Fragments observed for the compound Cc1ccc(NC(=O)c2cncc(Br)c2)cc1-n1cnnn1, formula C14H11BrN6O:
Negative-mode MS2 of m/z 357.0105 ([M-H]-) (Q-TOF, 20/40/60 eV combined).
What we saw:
{"peaks": [[78.9196,0.52,"Br-"],[129.0458,0.04],[155.9446,0.04,"C5H3BrN-"],[158.0360,0.13],[172.0516,1.00],[301.9940,0.06],[313.9811,0.06],[329.0041,0.27],[357.0107,0.31,"C14H10BrN6O-"]]}
